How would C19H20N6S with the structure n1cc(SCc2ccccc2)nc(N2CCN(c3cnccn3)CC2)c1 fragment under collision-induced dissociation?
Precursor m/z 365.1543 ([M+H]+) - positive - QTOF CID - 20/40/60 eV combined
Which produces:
S [>30%]: 91.0549 [C7H7+] / 365.1559 [C19H21N6S+]
M [5-30%]: 122.0719 [C6H8N3+] / 273.0925 [C12H13N6S+]
W [<5%]: 108.0571 [C5H6N3+] / 120.0564 [C6H6N3+] / 134.0718 [C7H8N3+] / 146.0718 [C8H8N3+] / 152.0282 [C6H6N3S+] / 166.0440 [C7H8N3S+] / 178.0440 [C8H8N3S+] / 244.0911 [C13H14N3S+]
Collision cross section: 174.9
